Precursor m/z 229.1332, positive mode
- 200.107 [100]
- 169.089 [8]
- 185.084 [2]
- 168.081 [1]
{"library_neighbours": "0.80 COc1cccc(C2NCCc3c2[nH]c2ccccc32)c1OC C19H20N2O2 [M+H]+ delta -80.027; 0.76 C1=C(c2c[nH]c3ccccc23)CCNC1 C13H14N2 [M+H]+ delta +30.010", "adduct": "[M+H]+", "neutral_mass": "228.1263", "candidate_formulas": "C14H16N2O (-1.5 ppm), C6H18ClFN6 (-2.7 ppm), C9H16F4N2 (+4.2 ppm)", "formula": "C14H16N2O", "fragments": "200.107 C13H14NO+; 169.089 C12H11N+", "class": "Organoheterocyclic compounds > Indoles and derivatives > Indoles", "groups": "methoxy, secondary amine, benzene ring, indole", "smiles": "COc1ccc2[nH]cc(C3=CCNCC3)c2c1", "instrument": "Orbitrap ID-X", "collision_energy": "20% (normalized)"}
